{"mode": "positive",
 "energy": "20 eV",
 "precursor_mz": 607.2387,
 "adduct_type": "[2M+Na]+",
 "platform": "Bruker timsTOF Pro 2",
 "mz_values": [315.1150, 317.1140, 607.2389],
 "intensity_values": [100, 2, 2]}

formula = C15H20N2O2S
precursor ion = C30H40N4NaO4S2+
